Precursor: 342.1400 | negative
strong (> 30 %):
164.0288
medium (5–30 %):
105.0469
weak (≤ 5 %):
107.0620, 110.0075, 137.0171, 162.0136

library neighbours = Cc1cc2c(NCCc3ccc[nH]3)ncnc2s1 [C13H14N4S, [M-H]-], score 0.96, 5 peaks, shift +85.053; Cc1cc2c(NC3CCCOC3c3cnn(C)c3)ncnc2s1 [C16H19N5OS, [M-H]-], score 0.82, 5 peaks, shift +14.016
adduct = [M-H]-
formula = C17H21N5OS
smiles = CCn1nccc1C1OCCC1CNc1ncnc2sc(C)cc12
name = N-{[(2R,3S)-2-(1-ethyl-1H-pyrazol-5-yl)oxolan-3-yl]methyl}-6-methylthieno[2,3-d]pyrimidin-4-amine
instrument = Bruker timsTOF Pro 2
collision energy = 40 eV
ccs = 181.6
